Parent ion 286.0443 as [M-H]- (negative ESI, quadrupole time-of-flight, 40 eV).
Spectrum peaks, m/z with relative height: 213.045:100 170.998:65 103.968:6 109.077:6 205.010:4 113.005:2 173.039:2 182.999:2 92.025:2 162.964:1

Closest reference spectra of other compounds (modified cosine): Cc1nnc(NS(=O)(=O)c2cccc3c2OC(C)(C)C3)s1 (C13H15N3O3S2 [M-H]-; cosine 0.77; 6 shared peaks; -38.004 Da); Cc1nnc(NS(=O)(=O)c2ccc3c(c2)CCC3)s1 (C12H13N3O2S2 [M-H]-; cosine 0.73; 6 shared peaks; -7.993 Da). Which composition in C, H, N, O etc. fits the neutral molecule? C9H13N5O2S2. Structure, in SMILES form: c1(C)nnc(NS(=O)(=O)c2cnn(C(C)C)c2)s1.
